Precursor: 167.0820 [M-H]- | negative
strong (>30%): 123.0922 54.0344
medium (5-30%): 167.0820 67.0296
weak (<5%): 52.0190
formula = C8H12N2O2
smiles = CC(C)c1cc(C(=O)O)n(C)n1
instrument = Orbitrap ID-X
collision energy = NCE 20%
